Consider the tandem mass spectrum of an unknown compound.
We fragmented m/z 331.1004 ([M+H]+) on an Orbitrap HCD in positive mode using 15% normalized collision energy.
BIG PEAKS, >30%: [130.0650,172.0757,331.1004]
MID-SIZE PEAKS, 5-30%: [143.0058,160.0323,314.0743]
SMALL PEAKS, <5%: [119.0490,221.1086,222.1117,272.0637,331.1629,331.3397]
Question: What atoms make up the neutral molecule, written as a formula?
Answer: C18H16ClFN2O
Question: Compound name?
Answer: N-[(3-CHLORO-4-FLUOROPHENYL)METHYL]-3-(1H-INDOL-5-YL)PROPANAMIDE
Question: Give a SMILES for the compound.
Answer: O=C(CCc1ccc2[nH]ccc2c1)NCc1ccc(F)c(Cl)c1
